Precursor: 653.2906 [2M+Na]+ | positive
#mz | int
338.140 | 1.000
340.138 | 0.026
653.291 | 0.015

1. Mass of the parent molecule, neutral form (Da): 315.1504
2. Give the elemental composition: C15H25NO4S
3. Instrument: Bruker timsTOF Pro 2
4. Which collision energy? 20 eV
5. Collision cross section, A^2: 262.6
